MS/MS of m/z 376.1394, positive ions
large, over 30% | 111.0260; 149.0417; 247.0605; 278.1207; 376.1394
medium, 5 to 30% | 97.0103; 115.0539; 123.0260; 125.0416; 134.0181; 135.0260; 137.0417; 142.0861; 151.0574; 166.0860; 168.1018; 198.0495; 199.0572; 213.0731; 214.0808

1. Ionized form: [M+H]+
2. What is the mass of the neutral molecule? 375.1327
3. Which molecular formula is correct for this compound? C20H25NO2S2
4. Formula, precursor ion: C20H26NO2S2+
5. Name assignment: tiagabine
6. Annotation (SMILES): C(=O)(O)C1CCCN(CCC=C(c2sccc2C)c2sccc2C)C1
7. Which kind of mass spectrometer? Orbitrap ID-X
8. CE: stepped or merged NCE 20/30/60
